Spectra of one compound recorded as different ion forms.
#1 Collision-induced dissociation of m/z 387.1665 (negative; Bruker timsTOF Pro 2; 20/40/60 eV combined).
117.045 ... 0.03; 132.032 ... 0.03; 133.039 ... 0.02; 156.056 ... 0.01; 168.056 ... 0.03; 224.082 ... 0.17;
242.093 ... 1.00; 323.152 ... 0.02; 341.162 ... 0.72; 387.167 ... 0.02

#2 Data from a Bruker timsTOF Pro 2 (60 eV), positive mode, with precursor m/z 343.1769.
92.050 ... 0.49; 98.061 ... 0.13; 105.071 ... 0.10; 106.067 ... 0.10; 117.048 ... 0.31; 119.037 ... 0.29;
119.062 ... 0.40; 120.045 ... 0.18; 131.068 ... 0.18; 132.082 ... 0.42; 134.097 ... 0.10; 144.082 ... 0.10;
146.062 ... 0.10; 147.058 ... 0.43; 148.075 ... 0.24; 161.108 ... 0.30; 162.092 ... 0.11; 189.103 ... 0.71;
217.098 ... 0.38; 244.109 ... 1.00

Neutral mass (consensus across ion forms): 342.1683 from 387.1665 as [M+HCOO]-; 342.1696 from 343.1769 as [M+H]+
Q: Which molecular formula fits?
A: C18H22N4O3
Q: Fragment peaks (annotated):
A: from the [M+H]+ precursor, 244.109 C13H14N3O2+, 189.103 C11H13N2O+, 147.058 C8H7N2O+, 132.082 C9H10N+, 92.050 C6H6N+
Q: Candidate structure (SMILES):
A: O=C(c1ccc2cncn2c1)N1CCCC(O)(C(=O)N2CCCC2)C1
